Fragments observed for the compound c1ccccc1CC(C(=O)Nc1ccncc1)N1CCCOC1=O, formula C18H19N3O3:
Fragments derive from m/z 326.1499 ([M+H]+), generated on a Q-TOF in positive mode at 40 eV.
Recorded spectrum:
- TALL (30-100%): 160.1125 204.1026 105.0702
- MEDIUM (5-30%): 95.0610 118.0656 132.0814 91.0547 128.0628
